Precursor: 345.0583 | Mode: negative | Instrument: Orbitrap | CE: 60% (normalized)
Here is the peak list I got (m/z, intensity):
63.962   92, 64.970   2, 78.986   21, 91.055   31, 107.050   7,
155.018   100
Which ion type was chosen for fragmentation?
[M-H]-
Exact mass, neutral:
346.0657
Formulas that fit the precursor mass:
C13H18N2O5S2 (-0.4 ppm), C7H16F5N4O2PS (+1.2 ppm), C11H18ClF2N2O4P (-1.4 ppm), C8H10F4N6O5 (+2.0 ppm), C13H21ClF2O2S2 (+4.7 ppm); 58 CHNOPSFCl formulas within 5 ppm
Neutral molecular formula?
C13H18N2O5S2
Which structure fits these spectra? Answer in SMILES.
Cc1ccc(S(=O)(=O)NNC(=O)CC2CCS(=O)(=O)C2)cc1
